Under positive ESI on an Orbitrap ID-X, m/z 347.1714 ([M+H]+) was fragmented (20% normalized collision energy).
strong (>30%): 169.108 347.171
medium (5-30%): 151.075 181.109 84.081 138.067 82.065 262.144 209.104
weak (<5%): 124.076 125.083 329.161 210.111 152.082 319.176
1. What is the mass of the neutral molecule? 346.1641
2. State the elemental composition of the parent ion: C17H23N4O4+
3. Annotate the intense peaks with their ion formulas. 181.109 C8H13N4O+; 169.108 C7H13N4O+; 151.075 C9H11O2+; 138.067 C8H10O2+; 84.081 C5H10N+
4. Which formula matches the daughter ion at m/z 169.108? C7H13N4O+
5. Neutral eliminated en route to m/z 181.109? C9H10O3
6. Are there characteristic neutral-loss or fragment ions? 84.081 = tetrahydropyridinium (piperidine type)
7. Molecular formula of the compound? C17H22N4O4
8. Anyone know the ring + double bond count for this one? 9
9. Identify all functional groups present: amide; benzene ring; piperidine
10. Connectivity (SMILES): CCOc1ccc(OCC(=O)N2CCC(n3cn[nH]c3=O)CC2)cc1
